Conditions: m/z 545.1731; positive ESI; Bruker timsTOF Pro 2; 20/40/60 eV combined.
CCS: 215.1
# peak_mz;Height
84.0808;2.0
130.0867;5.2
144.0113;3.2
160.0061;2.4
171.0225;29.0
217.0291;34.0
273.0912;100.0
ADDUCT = [2M+H]+
NEUTRAL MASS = 272.0831
FORMULA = C11H16N2O4S
FRAGMENTS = 171.0225 C6H7N2O2S+, 144.0113 C5H6NO2S+, 130.0867 C6H12NO2+
SMILES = CCC(C)N(CC(=O)O)S(=O)(=O)c1cccnc1
NAME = 2-[N-(butan-2-yl)pyridine-3-sulfonamido]acetic acid
